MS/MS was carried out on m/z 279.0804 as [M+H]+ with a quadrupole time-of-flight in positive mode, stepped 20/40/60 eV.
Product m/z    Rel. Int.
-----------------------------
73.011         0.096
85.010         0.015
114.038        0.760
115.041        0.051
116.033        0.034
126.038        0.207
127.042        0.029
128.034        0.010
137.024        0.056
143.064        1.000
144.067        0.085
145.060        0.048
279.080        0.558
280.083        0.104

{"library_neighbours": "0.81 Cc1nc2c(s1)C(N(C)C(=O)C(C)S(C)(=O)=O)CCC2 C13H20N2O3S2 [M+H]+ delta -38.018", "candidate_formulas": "C13H14N2O3S (+2.2 ppm), C8H9F3N6O2 (-2.8 ppm), C18H11FO2 (-4.3 ppm), C9H14N2O8 (-6.8 ppm); 42 CHNOPSFCl formulas within 10 ppm", "formula": "C13H14N2O3S", "precursor_ion": "C13H15N2O3S+", "fragments": "143.064 C6H11N2S+, 137.024 C7H5O3+, 126.038 C6H8NS+, 114.038 C5H8NS+", "smiles": "N(Cc1sc(C)nc1C)C(=O)c1c(O)cccc1O"}
